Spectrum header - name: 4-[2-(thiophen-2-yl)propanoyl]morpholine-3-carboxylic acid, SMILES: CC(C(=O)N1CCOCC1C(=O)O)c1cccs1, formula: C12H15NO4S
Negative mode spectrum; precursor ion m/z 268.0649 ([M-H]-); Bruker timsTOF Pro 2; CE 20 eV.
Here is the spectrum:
tall (> 30 %) at m/z 155.018 / 111.028 [C6H7S-] / 130.052 [C5H8NO3-].
medium (5–30 %) at m/z 224.076 [C11H14NO2S-] / 268.065 [C12H14NO4S-].
short (≤ 5 %) at m/z 86.061 [C4H8NO-] / 137.043.
Ion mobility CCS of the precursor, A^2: 161.6
